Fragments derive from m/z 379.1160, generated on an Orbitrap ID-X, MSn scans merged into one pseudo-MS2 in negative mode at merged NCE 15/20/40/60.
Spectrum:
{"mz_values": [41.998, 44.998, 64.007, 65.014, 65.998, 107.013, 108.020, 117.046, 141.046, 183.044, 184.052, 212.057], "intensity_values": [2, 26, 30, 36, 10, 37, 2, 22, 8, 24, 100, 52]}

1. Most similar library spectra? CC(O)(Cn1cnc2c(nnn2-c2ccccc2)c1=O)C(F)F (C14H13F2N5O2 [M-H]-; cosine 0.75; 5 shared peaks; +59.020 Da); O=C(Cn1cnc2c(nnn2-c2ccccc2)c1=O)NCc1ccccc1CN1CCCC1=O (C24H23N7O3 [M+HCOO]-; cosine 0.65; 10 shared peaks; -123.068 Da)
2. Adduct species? [M+HCOO]-
3. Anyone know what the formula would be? C17H14N6O2
4. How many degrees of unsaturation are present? 14
5. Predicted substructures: benzene ring, pyrimidine
6. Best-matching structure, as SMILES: O=c1c2nnn(-c3ccccc3)c2ncn1Cc1cnoc1C1CC1
